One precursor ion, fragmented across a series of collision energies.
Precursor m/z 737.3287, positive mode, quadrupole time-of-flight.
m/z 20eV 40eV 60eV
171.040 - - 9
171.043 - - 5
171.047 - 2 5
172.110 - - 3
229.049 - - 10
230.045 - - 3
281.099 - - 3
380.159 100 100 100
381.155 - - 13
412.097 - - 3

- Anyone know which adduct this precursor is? [2M+Na]+
- Predicted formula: C19H23N3O4
- Assigned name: 2-{2,6-dimethyl-4-[3-(1H-pyrazol-1-yl)piperidine-1-carbonyl]phenoxy}acetic acid
- Annotation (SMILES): Cc1cc(C(=O)N2CCCC(n3cccn3)C2)cc(C)c1OCC(=O)O
